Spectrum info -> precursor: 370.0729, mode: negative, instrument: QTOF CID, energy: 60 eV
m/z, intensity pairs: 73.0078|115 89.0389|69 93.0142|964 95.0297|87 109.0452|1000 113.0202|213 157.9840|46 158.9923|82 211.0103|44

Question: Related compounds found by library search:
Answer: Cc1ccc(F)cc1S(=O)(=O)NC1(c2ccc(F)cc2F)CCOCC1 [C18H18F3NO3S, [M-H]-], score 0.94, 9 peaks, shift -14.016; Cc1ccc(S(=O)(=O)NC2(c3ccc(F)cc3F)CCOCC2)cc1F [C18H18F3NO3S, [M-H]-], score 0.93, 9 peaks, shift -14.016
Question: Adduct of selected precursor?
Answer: [M-H]-
Question: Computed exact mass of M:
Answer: 371.0803
Question: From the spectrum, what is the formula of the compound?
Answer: C17H16F3NO3S
Question: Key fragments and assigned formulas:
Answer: 158.9923 C6H4FO2S-, 113.0202 C6H3F2-, 95.0297 C6H4F-, 93.0142 C6H2F-, 73.0078 C6H-
Question: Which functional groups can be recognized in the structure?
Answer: sulfonamide, benzene ring, aryl fluoride
Question: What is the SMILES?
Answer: O=S(=O)(NC1(c2ccc(F)cc2F)CCOCC1)c1cccc(F)c1
